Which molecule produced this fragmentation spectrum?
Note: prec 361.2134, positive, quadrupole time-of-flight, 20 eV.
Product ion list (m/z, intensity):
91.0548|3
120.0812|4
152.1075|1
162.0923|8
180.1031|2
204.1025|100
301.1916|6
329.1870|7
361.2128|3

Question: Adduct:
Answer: [M+H]+
Question: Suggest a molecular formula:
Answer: C20H28N2O4
Question: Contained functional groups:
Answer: ester, amide, methoxy, benzene ring
Question: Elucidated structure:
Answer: COC(=O)C1(NC(=O)CCN(Cc2ccccc2)C(C)=O)CCCCC1
